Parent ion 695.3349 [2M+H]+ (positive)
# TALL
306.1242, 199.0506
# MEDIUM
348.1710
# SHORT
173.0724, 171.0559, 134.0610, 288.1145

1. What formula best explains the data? C21H21N3O2
2. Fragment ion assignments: 348.1710 C21H22N3O2+, 306.1242 C18H16N3O2+, 199.0506 C11H7N2O2+, 173.0724 C10H9N2O+
3. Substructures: amide, benzene ring
4. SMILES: Cc1cccc(C(C)C)c1NC(=O)c1cccc(Oc2cnccn2)c1
5. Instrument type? Bruker timsTOF Pro 2
6. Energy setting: 60 eV
7. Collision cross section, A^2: 262.5
